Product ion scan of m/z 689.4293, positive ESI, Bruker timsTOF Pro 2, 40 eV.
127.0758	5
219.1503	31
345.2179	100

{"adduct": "[2M+H]+", "formula": "C20H28N2O3", "fragments": "345.2179 C20H29N2O3+, 219.1503 C13H19N2O+, 127.0758 C7H11O2+", "name": "N-[4-(azepane-1-carbonyl)phenyl]-3-(oxolan-2-yl)propanamide", "smiles": "O=C(CCC1CCCO1)Nc1ccc(C(=O)N2CCCCCC2)cc1"}
